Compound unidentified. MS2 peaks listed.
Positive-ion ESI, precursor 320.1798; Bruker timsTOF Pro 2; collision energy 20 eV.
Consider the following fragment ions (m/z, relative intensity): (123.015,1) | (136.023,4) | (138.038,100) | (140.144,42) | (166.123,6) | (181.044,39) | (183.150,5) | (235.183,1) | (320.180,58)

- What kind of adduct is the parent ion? [M+H]+
- Neutral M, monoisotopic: 319.1718
- Parent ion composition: C17H26N3OS+
- What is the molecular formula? C17H25N3OS
- Ring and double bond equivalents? 7
- List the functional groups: urea; pyrrolidine; thiazole
- Connectivity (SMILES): O=C(NC(c1nccs1)C1CC1)N1CCC2(CCCCC2)C1
- Compound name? N-[cyclopropyl(1,3-thiazol-2-yl)methyl]-2-azaspiro[4.5]decane-2-carboxamide
